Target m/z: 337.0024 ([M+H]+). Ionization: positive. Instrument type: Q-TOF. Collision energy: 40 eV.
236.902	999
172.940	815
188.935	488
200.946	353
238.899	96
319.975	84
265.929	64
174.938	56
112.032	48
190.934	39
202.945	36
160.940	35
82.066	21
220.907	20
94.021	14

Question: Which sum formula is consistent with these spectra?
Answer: C11H14BrFN2O2S
Question: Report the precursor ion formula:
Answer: C11H15BrFN2O2S+
Question: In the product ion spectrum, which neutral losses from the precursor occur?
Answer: H3N (ammonia) to 319.975
Question: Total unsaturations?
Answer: 5
Question: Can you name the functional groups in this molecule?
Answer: primary amine; sulfonamide; benzene ring; piperidine; aryl fluoride; aryl bromide
Question: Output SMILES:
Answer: NC1CCCN(S(=O)(=O)c2ccc(F)cc2Br)C1
